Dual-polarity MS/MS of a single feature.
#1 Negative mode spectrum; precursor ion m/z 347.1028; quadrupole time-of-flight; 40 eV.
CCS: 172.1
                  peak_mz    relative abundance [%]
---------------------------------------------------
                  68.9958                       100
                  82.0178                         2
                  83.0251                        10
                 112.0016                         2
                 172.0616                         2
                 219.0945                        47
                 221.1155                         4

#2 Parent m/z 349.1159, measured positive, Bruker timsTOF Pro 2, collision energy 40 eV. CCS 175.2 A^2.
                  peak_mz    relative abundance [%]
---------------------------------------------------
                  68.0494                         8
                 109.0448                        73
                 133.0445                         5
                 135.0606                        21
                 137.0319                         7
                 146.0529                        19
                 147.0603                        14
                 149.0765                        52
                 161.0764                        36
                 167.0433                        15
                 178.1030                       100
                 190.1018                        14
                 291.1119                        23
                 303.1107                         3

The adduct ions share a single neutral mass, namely 348.1101 from 347.1028 as [M-H]-, 348.1086 from 349.1159 as [M+H]+.
Formula: C15H16F4N2O3
Fragments: from the [M+H]+ precursor, 291.1119 C13H15F4N2O+; 178.1030 C11H13FN+; 161.0764 C11H10F+; 149.0765 C10H10F+; 109.0448 C7H6F+
Smiles: O=C(CO)N1CCC(c2ccc(F)cc2)C(NC(=O)C(F)(F)F)C1
